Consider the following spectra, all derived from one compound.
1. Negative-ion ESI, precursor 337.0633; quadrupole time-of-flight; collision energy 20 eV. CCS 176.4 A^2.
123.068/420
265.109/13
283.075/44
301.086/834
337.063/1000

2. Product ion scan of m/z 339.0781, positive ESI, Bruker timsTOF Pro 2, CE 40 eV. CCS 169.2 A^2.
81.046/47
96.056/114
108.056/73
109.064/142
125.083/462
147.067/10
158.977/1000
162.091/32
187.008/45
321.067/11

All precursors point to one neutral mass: 338.0706 from 337.0633 as [M-H]-, 338.0708 from 339.0781 as [M+H]+.
1. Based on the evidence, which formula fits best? C15H16Cl2N4O
2. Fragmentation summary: from the [M+H]+ precursor, 158.977 C7H5Cl2+; 125.083 C5H9N4+; 108.056 C5H6N3+; 96.056 C4H6N3+; 81.046 C4H5N2+
3. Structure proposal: CC(Cc1ccc(Cl)cc1Cl)C(=O)NCc1nccc(N)n1
4. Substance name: N-[(4-aminopyrimidin-2-yl)methyl]-3-(2,4-dichlorophenyl)-2-methylpropanamide
